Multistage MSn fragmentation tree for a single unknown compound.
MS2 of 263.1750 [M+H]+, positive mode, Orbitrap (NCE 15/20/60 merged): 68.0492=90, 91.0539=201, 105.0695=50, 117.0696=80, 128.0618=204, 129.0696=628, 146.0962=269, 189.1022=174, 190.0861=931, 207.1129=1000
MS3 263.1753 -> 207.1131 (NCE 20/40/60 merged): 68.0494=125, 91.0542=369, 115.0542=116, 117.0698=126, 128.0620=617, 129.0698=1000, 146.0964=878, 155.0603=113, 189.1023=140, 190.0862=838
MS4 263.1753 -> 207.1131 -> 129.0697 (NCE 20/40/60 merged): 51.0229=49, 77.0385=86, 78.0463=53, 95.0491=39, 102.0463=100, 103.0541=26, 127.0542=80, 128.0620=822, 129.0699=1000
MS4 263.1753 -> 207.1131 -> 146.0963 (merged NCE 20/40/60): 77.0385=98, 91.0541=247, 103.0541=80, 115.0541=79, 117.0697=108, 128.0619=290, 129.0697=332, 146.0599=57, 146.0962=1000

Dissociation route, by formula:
C15H23N2O2+ -(C4H8)-> C11H15N2O2+ -(CH6N2O2)-> C10H9+
C15H23N2O2+ -(C4H8)-> C11H15N2O2+ -(CH3NO2)-> C10H12N+
FORMULA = C15H22N2O2
SMILES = CC(C)(C)OC(=O)N1CC(N)C(c2ccccc2)C1
